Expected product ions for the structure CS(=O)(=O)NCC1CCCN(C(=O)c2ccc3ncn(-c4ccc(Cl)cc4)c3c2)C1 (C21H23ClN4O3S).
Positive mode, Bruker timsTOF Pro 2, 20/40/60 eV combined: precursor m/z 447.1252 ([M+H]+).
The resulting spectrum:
- abundant (>30%): 447.1276 [C21H24ClN4O3S+] 255.0340
- less abundant (5-30%): 228.0456 242.0617 284.0599 [C15H11ClN3O+] 200.0273 227.0381 192.0693
- low abundance (<5%): 338.1067 [C19H17ClN3O+] 298.0753 [C16H13ClN3O+]
